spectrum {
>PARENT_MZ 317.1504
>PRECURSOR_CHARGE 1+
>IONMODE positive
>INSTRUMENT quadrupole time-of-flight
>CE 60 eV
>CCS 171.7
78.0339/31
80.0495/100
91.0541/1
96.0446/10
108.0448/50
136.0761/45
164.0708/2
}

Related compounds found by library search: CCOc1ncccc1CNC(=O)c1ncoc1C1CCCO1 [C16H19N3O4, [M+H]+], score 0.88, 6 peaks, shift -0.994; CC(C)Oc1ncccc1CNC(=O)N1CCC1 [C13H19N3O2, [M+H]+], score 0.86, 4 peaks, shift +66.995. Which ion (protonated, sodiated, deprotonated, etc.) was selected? [M+H]+. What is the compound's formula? C17H20N2O4. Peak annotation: 136.0761 C8H10NO+, 108.0448 C6H6NO+, 96.0446 C5H6NO+, 80.0495 C5H6N+, 78.0339 C5H4N+. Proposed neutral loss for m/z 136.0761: C9H11NO3. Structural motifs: ester, pyridine. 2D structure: O=C(OCCCn1ccccc1=O)c1noc2c1CCCCC2.
